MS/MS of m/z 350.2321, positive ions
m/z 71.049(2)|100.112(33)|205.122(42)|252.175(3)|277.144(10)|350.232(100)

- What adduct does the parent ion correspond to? [M+H]+
- Enter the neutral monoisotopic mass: 349.2253
- What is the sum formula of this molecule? C20H31NO4
- Major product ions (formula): 277.144 C16H21O4+, 205.122 C13H17O2+, 100.112 C6H14N+
- Neutral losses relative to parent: C4H11N (diethylamine) to 277.144
- Elucidated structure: CCN(CC)CCOC(=O)C1(c2ccc(OC)c(OC)c2)CCCC1
- Instrument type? Orbitrap ID-X
- Collision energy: NCE 20%
